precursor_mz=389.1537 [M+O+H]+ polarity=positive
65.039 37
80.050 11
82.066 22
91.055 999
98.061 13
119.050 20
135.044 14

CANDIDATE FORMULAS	C17H25FN2O4S (-1.1 ppm), C20H24N2O3S (+2.0 ppm), C17H25F5OS (-8.4 ppm), C25H24OS (-8.8 ppm), C15H29ClO8 (-9.6 ppm); 95 CHNOPSFCl formulas within 10 ppm
FORMULA	C20H24N2O3S
DIAGNOSTIC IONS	91.055 = benzyl/tropylium
GROUPS	tertiary amine, sulfonamide, benzene ring, pyrrolidine
SMILES	O=S(=O)(NC1CC(C)N(Cc2ccccc2)C1)c1ccc2c(c1)CCO2
NAME	N-(1-benzyl-5-methylpyrrolidin-3-yl)-2,3-dihydro-1-benzofuran-5-sulfonamide
INSTRUMENT	Bruker timsTOF Pro 2
COLLISION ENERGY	60 eV
CCS	193.0
